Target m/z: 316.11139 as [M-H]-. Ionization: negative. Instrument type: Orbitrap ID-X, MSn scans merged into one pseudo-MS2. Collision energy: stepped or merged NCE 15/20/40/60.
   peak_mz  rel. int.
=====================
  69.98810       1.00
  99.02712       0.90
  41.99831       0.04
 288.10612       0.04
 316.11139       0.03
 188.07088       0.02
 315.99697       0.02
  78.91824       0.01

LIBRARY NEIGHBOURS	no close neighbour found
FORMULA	C16H19N3O2S
PRECURSOR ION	C16H18N3O2S-
DIAGNOSTIC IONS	41.99831 = cyanate
SMILES	CCCc1nnsc1C(=O)NCC1Cc2ccccc2CO1
